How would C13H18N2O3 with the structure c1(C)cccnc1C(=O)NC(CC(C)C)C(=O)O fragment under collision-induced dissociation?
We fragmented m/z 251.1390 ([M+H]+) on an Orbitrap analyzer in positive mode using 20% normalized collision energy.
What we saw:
strong (>30%): 205.1335 [C12H17N2O+]
medium (5-30%): 251.1391 [C13H19N2O3+] 138.0548 [C7H8NO2+] 110.0598 [C6H8NO+]
weak (<5%): 86.0962 [C5H12N+]
